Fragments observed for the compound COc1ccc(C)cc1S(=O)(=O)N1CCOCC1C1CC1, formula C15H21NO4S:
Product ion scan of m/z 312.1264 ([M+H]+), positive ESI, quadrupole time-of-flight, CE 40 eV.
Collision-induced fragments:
30-100%: [91.0549]
5-30%: [93.0706 77.0394 185.0273 137.0602 109.0654]
0-5%: [121.0656 103.0550 228.0689]
CCS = 164.8
